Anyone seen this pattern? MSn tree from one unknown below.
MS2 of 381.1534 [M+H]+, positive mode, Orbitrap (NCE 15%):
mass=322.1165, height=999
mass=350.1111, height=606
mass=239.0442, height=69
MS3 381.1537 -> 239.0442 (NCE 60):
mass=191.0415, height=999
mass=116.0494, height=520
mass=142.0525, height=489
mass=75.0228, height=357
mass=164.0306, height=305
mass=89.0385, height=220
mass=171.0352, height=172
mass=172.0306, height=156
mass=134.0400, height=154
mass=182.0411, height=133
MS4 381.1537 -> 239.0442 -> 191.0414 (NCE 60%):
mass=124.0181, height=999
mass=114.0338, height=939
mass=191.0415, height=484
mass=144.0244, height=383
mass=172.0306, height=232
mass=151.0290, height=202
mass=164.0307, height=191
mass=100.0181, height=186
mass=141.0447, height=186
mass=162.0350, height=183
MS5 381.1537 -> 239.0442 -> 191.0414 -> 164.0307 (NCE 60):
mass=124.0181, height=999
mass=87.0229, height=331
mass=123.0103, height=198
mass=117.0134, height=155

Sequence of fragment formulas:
C18H20F3N4O2+ -(C7H14N2O)-> C11H6F3N2O+ -(CHFO)-> C10H5F2N2+ -(CHN)-> C9H4F2N+
Provide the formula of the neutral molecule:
C18H19F3N4O2
Structure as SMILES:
CNC(=O)C1(NC(=O)c2cccc(-n3nccc3C(F)(F)F)c2)CCCC1
